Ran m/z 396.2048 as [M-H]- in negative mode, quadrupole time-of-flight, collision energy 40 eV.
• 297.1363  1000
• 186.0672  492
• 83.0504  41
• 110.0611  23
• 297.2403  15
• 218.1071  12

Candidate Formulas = C16H30F3N5OS (-0.6 ppm), C21H27N5O3 (+1.7 ppm), C16H33F2N5S2 (-6.2 ppm), C18H31N5O3S (-6.8 ppm); 55 CHNOPSFCl formulas within 10 ppm
Formula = C21H27N5O3
Fragments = 297.1363 C16H17N4O2-; 186.0672 C10H8N3O-; 83.0504 C5H7O-
Groups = amide, urea, benzene ring, piperidine, pyrimidine
Smiles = C(C)(C)CNC(=O)N1CCCC(C(=O)Nc2ccc(Oc3ncccn3)cc2)C1
